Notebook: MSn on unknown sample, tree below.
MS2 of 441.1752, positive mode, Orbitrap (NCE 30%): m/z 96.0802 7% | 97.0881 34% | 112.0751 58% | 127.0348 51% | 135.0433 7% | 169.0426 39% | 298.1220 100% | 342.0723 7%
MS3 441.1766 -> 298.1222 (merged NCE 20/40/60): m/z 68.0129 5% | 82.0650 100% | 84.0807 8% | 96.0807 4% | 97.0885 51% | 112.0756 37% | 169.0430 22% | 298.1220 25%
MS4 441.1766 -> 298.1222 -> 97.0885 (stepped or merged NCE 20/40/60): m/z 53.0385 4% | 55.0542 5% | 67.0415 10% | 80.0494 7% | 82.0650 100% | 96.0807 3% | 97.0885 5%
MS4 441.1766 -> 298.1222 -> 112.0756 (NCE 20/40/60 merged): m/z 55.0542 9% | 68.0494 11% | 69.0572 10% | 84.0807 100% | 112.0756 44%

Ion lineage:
C20H27F2N4O3S+ -(C7H7F2N)-> C13H20N3O3S+ -(C7H9N2O3S)-> C6H11N+
Q: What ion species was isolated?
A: [M+H]+
Q: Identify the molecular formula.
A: C20H26F2N4O3S
Q: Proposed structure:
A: CCCn1cc(C(=O)NCc2ccc(F)cc2F)c(S(=O)(=O)N2CCC(C)CC2)n1
Q: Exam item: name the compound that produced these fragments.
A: N-[(2,4-DIFLUOROPHENYL)METHYL]-3-[(4-METHYLPIPERIDIN-1-YL)SULFONYL]-1-PROPYL-1H-PYRAZOLE-4-CARBOXAMIDE
